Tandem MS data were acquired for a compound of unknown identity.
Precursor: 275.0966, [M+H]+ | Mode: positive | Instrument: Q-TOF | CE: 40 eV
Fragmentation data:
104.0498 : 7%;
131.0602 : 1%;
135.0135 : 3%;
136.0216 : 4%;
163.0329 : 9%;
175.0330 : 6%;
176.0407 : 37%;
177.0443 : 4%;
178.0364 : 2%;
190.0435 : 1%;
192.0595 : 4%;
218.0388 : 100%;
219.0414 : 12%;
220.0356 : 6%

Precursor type [M+H]+; M(neutral) = 275.0966 - 1.0073 = 274.0893 Da.
Neutral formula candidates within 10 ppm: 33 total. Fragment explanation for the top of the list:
C8H17F2N2O4P -0.3 ppm, 86%
C7H13F3N4O4 +1.6 ppm, 85%
C13H14N4OS +1.8 ppm, 87%
C11H16FN2O3P +3.9 ppm, 87%
C10H12F2N4O3 +5.8 ppm, 88%
The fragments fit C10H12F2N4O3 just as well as C13H14N4OS, but the true formula is C13H14N4OS (+1.8 ppm, RDBE 9).
The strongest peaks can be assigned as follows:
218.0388 C10H8N3OS+, loss of C3H7N
192.0595 C9H10N3S+, loss of C4H5NO
176.0407 C9H8N2S+, loss of C4H7N2O
175.0330 C9H7N2S+, loss of C4H8N2O
163.0329 C8H7N2S+, loss of C5H8N2O
Answer: C13H14N4OS, c1cnccc1-c1csc(CNC(=O)NC2CC2)n1
